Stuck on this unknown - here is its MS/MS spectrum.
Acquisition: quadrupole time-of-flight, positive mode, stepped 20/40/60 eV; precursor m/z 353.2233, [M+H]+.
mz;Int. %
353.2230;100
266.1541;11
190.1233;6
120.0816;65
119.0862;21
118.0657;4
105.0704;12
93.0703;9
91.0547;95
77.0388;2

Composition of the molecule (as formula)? C22H28N2O2. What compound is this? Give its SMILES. CCC(C(=O)NCc1ccccc1CN1CCOCC1)c1ccccc1. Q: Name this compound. N-({2-[(morpholin-4-yl)methyl]phenyl}methyl)-2-phenylbutanamide.
